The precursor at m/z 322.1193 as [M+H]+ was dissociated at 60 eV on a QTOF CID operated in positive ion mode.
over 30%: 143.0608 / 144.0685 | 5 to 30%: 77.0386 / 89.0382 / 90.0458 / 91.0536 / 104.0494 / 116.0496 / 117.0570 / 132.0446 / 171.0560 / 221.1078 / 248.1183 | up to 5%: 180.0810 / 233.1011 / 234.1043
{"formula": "C18H15N3O3", "smiles": "O=C(O)Cc1cccc(NC(=O)c2ccc(-n3ccnc3)cc2)c1"}
